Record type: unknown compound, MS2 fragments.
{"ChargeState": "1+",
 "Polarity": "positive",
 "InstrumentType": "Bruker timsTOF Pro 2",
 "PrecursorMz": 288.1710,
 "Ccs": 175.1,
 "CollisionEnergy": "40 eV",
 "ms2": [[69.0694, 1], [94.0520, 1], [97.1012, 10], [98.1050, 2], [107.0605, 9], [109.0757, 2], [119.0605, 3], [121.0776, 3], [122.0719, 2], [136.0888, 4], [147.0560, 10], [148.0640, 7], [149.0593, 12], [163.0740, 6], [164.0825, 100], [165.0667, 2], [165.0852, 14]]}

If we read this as [M+H]+, the neutral should be 288.1710 - 1.0073 = 287.1637 Da.
Filtering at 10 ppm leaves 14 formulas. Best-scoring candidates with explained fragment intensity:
C16H21N3O2 +1.2 ppm, 92%
C11H22ClN7 +4.2 ppm, 87%
C9H18FN9O +6.6 ppm, 83%
best_formula=C16H21N3O2 ppm_error=+1.2 rdbe=8
Assign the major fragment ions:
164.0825 C8H10N3O+, loss of C8H12O
148.0640 C8H8N2O+, loss of C8H14NO
147.0560 C8H7N2O+, loss of C8H15NO
107.0605 C6H7N2+, loss of C10H15NO2
97.1012 C7H13+, loss of C9H9N3O2
Explained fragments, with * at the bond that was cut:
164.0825 *Nc1ccc2[nH]c(=O)n(C)c2c1
148.0640 *c1ccc2[nH]c(=O)n(C)c2c1
147.0560 *c1ccc2[nH]c(=O)n(C)c2c1
97.1012 *C1CCCCCC1
Result: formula C16H21N3O2, SMILES C1CCCCC(C(=O)Nc2ccc3[nH]c(=O)n(C)c3c2)C1
